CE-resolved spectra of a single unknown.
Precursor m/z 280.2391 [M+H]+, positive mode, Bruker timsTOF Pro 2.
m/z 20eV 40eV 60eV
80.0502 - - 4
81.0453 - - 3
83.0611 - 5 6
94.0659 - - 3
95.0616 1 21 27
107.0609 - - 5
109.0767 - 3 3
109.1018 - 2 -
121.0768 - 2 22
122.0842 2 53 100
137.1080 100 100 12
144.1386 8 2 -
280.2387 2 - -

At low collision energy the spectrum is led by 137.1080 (C8H13N2+); at high energy, 122.0842 (C7H10N2+) takes over.
FRAGMENTS: 137.1080 C8H13N2+; 122.0842 C7H10N2+; 121.0768 C7H9N2+; 95.0616 C5H7N2+
FORMULA: C16H29N3O
SMILES: CC(C)C1OCCC1CNCc1c[nH]nc1C(C)(C)C
